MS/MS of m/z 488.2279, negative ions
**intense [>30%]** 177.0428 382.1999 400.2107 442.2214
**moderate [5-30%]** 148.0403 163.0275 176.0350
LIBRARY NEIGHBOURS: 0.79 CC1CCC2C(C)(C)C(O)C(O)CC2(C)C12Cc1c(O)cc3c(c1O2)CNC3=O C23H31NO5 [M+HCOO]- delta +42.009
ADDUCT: [M+HCOO]-
FORMULA: C25H33NO6
FRAGMENTS: 442.2214 C25H32NO6-; 400.2107 C23H30NO5-; 177.0428 C9H7NO3-; 176.0350 C9H6NO3-; 163.0275 C8H5NO3-; 148.0403 C8H6NO2-
NAME: Stachyin A
SMILES: c1(O)cc2c(c3c1CC1(O3)C(C)CCC3C(C)(C)C(O)C(OC(C)=O)CC31C)CNC2=O
INSTRUMENT: Orbitrap ID-X, MSn scans merged into one pseudo-MS2
COLLISION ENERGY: merged NCE 15/20/40/60
